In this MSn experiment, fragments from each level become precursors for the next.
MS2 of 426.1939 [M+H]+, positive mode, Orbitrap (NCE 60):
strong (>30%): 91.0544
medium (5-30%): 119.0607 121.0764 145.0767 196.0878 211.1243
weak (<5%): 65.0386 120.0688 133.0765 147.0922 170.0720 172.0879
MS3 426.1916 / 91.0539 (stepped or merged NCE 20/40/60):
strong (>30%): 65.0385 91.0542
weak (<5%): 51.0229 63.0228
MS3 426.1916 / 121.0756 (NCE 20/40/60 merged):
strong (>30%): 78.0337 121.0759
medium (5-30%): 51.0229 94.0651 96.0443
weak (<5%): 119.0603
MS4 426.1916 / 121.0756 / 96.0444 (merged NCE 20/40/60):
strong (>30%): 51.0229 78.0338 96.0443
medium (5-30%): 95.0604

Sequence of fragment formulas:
C25H24N5O2+, minus C18H17N5O2 gives C7H7+
C25H24N5O2+, minus C18H15N3O2 gives C7H9N2+
{"formula": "C25H23N5O2", "smiles": "O=C(OCc1ccccc1)c1nc2ccccc2nc1N1CCN(c2ccccn2)CC1", "name": "BENZYL 3-[4-(PYRIDIN-2-YL)PIPERAZIN-1-YL]QUINOXALINE-2-CARBOXYLATE"}
